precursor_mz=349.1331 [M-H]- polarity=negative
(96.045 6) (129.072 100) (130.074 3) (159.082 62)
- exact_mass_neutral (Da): 350.1397
- Candidate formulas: C10H23N8O2PS (+0.4 ppm), C18H23ClN2O3 (+1.9 ppm), C16H22N4O3S (-2.5 ppm), C12H21F2N6O2P (-8.0 ppm); 73 CHNOPSFCl formulas within 10 ppm
- Provide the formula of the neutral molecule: C18H23ClN2O3
- Annotated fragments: 159.082 C11H11O-, 129.072 C10H9-, 96.045 C5H6NO-
- Structure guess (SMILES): O=C1CCCC(C(=O)NCC2(c3ccc(Cl)cc3)CCOCC2)N1
- Molecule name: (2R)-N-{[4-(4-chlorophenyl)oxan-4-yl]methyl}-6-oxopiperidine-2-carboxamide
- Instrument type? Bruker timsTOF Pro 2
- CE: 60 eV
- CCS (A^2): 185.6
